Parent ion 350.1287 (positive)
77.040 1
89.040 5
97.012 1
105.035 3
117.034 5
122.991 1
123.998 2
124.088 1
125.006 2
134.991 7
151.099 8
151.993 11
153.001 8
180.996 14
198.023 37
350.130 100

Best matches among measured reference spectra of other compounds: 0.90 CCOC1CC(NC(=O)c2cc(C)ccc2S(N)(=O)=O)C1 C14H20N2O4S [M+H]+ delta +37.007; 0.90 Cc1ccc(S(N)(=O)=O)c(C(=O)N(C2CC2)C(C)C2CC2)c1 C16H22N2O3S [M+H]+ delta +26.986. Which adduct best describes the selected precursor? [M+H]+. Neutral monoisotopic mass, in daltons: 349.1209. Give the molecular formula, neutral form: C15H19N5O3S. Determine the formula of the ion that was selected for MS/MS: C15H20N5O3S+. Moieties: amide, sulfonamide, benzene ring. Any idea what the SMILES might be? c1cc(C(=O)N2CCn3c(CC)nnc3C2)cc(S(N)(=O)=O)c1C. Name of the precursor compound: 5-{3-ethyl-5H,6H,7H,8H-[1,2,4]triazolo[4,3-a]pyrazine-7-carbonyl}-2-methylbenzene-1-sulfonamide. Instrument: Bruker timsTOF Pro 2. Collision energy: 20/40/60 eV combined. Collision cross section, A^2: 183.1.
